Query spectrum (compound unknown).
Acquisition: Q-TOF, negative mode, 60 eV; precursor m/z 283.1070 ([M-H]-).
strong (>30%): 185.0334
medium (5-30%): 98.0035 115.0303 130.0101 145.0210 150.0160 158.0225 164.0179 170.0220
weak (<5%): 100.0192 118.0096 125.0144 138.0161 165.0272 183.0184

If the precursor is [M-H]-, then M = 283.1070 + 1.0073 = 284.1143 Da.
We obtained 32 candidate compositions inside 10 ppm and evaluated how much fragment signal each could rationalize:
C14H15F3N2O +2.2 ppm, 98%
C12H12N8O +3.1 ppm, 84%
C12H20N4S2 +4.7 ppm, 82%
C11H22ClFN2OS +6.1 ppm, 85%
best_formula=C14H15F3N2O ppm_error=+2.2 rdbe=7
Can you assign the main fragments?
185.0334 C8H4F3N2-, loss of C6H10O
170.0220 C8H3F3N-, loss of C6H11NO
158.0225 C7H3F3N-, loss of C7H11NO
150.0160 C8H2F2N-, loss of C6H12FNO
145.0210 C8H2FN2-, loss of C6H12F2O
130.0101 C8HFN-, loss of C6H13F2NO
98.0035 C7N-, loss of C7H14F3NO
Bond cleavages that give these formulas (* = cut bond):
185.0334 *Nc1ccc(C#N)c(C(F)(F)F)c1
170.0220 *c1ccc(C#N)c(C(F)(F)F)c1
158.0225 *Nc1ccc(*)c(C(F)(F)F)c1
98.0035 *c1ccc(C#N)c(*)c1
Thus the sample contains 4-[(2-hydroxycyclohexyl)amino]-2-(trifluoromethyl)benzonitrile (C14H15F3N2O), drawn as C(#N)c1ccc(NC2CCCCC2O)cc1C(F)(F)F.
